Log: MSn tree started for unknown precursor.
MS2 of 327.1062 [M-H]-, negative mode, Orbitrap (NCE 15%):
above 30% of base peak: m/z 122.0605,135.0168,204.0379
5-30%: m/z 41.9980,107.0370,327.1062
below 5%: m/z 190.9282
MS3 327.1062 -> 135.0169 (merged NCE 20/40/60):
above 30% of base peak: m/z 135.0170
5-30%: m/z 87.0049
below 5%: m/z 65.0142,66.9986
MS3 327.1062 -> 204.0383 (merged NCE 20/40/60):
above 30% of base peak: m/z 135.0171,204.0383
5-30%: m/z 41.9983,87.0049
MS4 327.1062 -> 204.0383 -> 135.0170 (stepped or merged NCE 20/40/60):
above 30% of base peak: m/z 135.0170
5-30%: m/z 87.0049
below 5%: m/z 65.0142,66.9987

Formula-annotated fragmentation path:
C14H14F3N4O2- -(C10H12N2O2)-> C4H2F3N2-
{"formula": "C14H15F3N4O2", "smiles": "COc1cccc(NC(=O)NCCn2ccc(C(F)(F)F)n2)c1"}
